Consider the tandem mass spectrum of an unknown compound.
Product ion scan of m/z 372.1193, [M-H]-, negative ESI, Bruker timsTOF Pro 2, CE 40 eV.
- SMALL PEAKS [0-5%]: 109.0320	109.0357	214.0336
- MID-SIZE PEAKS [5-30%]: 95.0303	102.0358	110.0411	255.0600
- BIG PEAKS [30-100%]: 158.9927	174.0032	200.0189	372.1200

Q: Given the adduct [M-H]-, what is the neutral mass? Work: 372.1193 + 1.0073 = 373.1266 Da.
Of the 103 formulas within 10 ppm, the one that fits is C19H20FN3O2S (+1.5 ppm, RDBE 11).
Product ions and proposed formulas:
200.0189 C8H7FNO2S-, loss of C11H12N2
174.0032 C6H5FNO2S-, loss of C13H14N2
158.9927 C6H4FO2S-, loss of C13H15N3
95.0303 C6H4F-, loss of C13H15N3O2S
Answer: N-{1-[(2-cyanophenyl)methyl]piperidin-4-yl}-4-fluorobenzene-1-sulfonamide; C19H20FN3O2S; C1CN(Cc2ccccc2C#N)CCC1NS(=O)(=O)c1ccc(F)cc1
